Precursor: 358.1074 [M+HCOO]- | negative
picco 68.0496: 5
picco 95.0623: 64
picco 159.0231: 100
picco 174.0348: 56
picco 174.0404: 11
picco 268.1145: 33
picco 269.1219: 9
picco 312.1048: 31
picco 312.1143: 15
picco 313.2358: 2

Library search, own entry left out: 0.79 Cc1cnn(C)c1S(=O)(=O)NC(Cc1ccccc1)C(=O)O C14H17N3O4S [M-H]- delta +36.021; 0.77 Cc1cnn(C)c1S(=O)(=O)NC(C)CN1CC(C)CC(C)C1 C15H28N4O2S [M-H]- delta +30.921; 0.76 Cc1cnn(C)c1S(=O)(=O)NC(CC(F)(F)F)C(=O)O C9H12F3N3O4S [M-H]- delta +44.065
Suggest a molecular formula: C13H19N3O4S
Give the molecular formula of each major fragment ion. 312.1048 C13H18N3O4S-; 269.1219 C12H19N3O2S-; 268.1145 C12H18N3O2S-; 159.0231 C5H7N2O2S-; 95.0623 C5H7N2-; 68.0496 C4H6N-
SMILES: Cc1cnn(C)c1S(=O)(=O)N1CCC2(CC1)CC2C(=O)O
So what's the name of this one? 6-[(1,4-dimethyl-1H-pyrazol-5-yl)sulfonyl]-6-azaspiro[2.5]octane-1-carboxylic acid
Instrument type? Bruker timsTOF Pro 2
CE: 40 eV
CCS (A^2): 176.2
